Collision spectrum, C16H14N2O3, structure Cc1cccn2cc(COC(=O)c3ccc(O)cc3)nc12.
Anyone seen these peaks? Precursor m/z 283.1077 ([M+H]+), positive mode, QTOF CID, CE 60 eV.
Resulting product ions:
INTENSE [>30%] at m/z 119.061 92.050 145.077.
FAINT [<5%] at m/z 91.055 117.058.
